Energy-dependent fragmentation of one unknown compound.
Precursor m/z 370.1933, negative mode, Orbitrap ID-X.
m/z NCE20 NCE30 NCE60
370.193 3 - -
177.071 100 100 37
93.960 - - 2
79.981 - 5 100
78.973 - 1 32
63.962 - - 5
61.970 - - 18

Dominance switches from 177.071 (C6H13N2O2S-) to 79.981 (H2NO2S-) across the collision energy range.
Q: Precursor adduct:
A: [M-H]-
Q: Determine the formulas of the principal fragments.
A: 177.071 C6H13N2O2S-; 79.981 H2NO2S-; 78.973 HNO2S-; 61.970 NOS-
Q: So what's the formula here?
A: C16H29N5O3S
Q: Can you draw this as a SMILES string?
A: CCc1nn(C)c(CC)c1CNC(=O)N1CCC(CS(N)(=O)=O)CC1
